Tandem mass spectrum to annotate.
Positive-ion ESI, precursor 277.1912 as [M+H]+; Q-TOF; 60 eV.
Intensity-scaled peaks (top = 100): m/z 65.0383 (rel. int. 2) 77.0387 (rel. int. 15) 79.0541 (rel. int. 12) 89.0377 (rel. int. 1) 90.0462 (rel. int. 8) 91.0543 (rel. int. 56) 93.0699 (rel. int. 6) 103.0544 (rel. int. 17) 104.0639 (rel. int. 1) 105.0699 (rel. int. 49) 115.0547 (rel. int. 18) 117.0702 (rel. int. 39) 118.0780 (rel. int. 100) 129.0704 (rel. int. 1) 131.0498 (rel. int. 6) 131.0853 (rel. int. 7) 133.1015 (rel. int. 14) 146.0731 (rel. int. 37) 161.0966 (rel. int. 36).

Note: [M+H]+ assumed; M = 277.1912 - 1.0073 = 276.1839 Da.
Within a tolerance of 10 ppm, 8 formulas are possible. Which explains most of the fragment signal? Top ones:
C16H24N2O2 +0.5 ppm, 98%
C9H24N8S -2.0 ppm, 5%
C11H25ClN6 +3.6 ppm, 19%
C9H21FN8O +6.1 ppm, 52%
Fragments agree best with C16H24N2O2, which has 6 rings plus double bonds and a +0.5 ppm error.
Main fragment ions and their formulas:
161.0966 C11H13O+, loss of C5H12N2O
146.0731 C10H10O+, loss of C6H15N2O
118.0780 C9H10+, loss of C7H15N2O2
117.0702 C9H9+, loss of C7H16N2O2
115.0547 C9H7+, loss of C7H18N2O2
Structural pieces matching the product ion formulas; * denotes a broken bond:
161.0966 *C(=O)c1ccc(C(C)(C)C)cc1
The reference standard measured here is 2-[(4-tert-butylphenyl)formamido]-N-propylacetamide, C16H24N2O2, C(NC(=O)c1ccc(C(C)(C)C)cc1)C(=O)NCCC.
